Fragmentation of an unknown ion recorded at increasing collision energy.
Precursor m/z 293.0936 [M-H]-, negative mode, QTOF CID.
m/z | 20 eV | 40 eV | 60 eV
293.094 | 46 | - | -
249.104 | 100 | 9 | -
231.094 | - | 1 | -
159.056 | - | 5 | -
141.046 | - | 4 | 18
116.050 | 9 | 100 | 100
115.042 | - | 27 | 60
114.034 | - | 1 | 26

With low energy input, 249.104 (C16H13N2O-) is the prominent product ion; with high energy input, 116.050 (C8H6N-) is.
Note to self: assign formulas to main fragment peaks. 249.104 C16H13N2O-, 141.046 C9H5N2-, 116.050 C8H6N-, 115.042 C8H5N-, 114.034 C8H4N-
Predicted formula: C17H14N2O3
Structure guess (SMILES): c1c[nH]c2ccc(C(=O)NCc3cccc(C(=O)O)c3)cc12
What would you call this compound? 3-{[(1H-indol-5-yl)formamido]methyl}benzoic acid
